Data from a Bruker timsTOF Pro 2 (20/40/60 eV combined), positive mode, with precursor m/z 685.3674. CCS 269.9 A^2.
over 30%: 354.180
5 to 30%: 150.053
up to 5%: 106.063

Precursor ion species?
[2M+Na]+
Identify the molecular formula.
C18H25N3O3
Please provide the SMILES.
C(C(=O)N1CCN(c2cccc(C)c2)CC1)N1CCCC1C(=O)O
What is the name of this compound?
1-{2-[4-(3-methylphenyl)piperazin-1-yl]-2-oxoethyl}pyrrolidine-2-carboxylic acid
